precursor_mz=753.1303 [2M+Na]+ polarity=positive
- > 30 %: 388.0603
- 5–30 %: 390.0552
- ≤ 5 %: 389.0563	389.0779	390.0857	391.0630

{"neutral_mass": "365.0698", "formula": "C17H17Cl2N3O2", "precursor_ion": "C34H34Cl4N6NaO4+", "instrument": "Bruker timsTOF Pro 2", "collision_energy": "40 eV", "ccs": "245.6"}
